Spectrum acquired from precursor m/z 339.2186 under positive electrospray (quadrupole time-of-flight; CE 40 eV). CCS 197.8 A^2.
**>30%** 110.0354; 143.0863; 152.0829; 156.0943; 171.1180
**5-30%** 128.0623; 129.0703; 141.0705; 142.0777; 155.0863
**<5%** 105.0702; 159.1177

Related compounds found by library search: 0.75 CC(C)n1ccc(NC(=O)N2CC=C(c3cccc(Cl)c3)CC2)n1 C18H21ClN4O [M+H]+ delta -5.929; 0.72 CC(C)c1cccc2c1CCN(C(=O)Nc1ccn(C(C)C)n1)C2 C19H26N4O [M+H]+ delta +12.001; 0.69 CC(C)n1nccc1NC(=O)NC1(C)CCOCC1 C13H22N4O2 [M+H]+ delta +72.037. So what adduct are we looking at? [M+H]+. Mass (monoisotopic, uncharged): 338.2107. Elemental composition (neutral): C20H26N4O. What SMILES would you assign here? Cc1cc(C)cc(C2=CCN(C(=O)Nc3ccn(C(C)C)n3)CC2)c1.
